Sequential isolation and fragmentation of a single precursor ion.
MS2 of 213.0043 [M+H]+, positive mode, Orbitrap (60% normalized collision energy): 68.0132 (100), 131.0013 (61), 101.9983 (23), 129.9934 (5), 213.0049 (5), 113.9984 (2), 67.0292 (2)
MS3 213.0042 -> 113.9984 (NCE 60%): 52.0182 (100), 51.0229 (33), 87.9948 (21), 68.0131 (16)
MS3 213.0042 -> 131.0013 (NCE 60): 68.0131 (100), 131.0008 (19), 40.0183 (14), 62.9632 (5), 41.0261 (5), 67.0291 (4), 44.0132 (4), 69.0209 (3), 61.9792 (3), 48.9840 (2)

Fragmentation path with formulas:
C6H5ClF3N2O+ -(C2H2F3O)-> C4H3ClN2+
C6H5ClF3N2O+ -(C2HF3)-> C4H4ClN2O+
- Neutral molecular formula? C6H4ClF3N2O
- 2D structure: FC(F)(F)COc1cnnc(Cl)c1
- Compound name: 3-Chloro-5-(2,2,2-trifluoroethoxy)pyridazine
